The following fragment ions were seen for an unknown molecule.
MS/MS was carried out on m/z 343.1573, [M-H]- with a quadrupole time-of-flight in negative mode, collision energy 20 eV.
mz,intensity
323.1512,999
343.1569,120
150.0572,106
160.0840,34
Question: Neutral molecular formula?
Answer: C18H21FN4O2
Question: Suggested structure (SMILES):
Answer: O=C(NCC1CC(F)CN1Cc1cncnc1)c1cccc(CO)c1
